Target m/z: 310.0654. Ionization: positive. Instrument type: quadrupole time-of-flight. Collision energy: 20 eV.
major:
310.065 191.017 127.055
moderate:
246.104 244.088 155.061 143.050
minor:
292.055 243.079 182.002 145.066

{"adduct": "[M+H]+", "precursor_ion": "C16H12N3O2S+", "formula": "C16H11N3O2S", "rdbe": "13", "groups": "aniline nitrogen, nitrile, sulfonamide, benzene ring, pyridine", "smiles": "N#Cc1cccnc1NS(=O)(=O)c1cccc2ccccc12"}
